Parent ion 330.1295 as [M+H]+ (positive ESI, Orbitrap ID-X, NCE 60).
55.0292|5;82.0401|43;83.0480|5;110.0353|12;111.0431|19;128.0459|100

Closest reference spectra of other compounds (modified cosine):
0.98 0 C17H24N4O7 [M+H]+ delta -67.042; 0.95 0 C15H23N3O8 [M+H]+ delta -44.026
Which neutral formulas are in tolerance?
C13H19N3O7 (-0.2 ppm), C11H21F2N3O4S (+0.4 ppm), C19H17F2NO2 (-1.6 ppm), C14H23N3O2S2 (-2.9 ppm), C13H23Cl2F2N3 (-4.5 ppm); 25 CHNOPSFCl formulas within 5 ppm
Deduce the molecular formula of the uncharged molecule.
C13H19N3O7
Give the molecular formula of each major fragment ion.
128.0459 C4H6N3O2+, 110.0353 C4H4N3O+, 83.0480 C3H5N3+, 82.0401 C3H4N3+
Best-matching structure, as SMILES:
OC1C(O)C(COC(=O)C(C)C)OC1n1ccc(NO)nc1=O
